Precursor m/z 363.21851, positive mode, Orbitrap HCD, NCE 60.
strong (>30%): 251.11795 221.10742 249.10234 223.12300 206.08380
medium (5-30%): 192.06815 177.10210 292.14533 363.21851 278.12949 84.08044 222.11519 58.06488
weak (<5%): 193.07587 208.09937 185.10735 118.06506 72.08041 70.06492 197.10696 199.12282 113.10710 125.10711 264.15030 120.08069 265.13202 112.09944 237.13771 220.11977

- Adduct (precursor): [M+H]+
- MolecularFormula: C22H26N4O
- Functional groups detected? amide; tertiary amine; benzene ring; pyridine; imidazole
- Which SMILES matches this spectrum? CCc1ccc(-c2cn3cc(C(=O)N4CCCN(C)CC4)ccc3n2)cc1
- Name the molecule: 1-[2-(4-ETHYLPHENYL)IMIDAZO[1,2-A]PYRIDINE-6-CARBONYL]-4-METHYL-1,4-DIAZEPANE
